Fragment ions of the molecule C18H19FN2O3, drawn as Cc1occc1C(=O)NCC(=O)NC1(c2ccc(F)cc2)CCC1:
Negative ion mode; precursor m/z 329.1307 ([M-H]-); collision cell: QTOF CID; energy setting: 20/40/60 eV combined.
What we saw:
strong (>30%): 301.100 329.131
medium (5-30%): 164.035 95.031 164.051 180.066 138.056
weak (<5%): 136.057 247.089 136.041 177.047 81.035 149.028 120.045 94.030 108.046
